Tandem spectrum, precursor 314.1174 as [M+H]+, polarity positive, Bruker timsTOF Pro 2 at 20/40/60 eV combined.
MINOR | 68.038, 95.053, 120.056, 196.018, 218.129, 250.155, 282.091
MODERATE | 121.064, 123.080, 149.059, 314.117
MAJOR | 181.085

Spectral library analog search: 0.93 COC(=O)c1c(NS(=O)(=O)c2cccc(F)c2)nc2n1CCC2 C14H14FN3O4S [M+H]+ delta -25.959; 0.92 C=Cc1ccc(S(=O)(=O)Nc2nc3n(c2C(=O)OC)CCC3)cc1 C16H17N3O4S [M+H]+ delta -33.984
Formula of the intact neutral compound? C13H19N3O4S
Annotate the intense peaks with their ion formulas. 282.091 C12H16N3O3S+
Which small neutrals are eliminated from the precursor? CH4O (methanol) to 282.091
Suggested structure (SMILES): C=CCCCS(=O)(=O)Nc1nc2n(c1C(=O)OC)CCC2
